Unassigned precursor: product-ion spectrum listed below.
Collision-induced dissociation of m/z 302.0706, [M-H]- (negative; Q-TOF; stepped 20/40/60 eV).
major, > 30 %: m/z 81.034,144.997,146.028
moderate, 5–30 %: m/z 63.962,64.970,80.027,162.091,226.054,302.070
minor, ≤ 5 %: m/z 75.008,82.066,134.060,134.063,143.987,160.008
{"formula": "C12H17NO6S", "smiles": "COCC1(C(=O)O)CCCN1S(=O)(=O)c1ccc(C)o1"}
